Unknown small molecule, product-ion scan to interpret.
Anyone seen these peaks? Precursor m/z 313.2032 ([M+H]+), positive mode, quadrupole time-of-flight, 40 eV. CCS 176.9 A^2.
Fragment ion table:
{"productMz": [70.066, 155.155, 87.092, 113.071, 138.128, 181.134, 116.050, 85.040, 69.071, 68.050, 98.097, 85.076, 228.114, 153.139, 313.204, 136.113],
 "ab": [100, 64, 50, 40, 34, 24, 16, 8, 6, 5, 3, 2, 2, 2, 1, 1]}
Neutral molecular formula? C18H24N4O. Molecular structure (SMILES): N#Cc1cccc(CNC(=O)NC2CCN(C3CCCC3)C2)c1. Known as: 1-[(3-cyanophenyl)methyl]-3-(1-cyclopentylpyrrolidin-3-yl)urea.
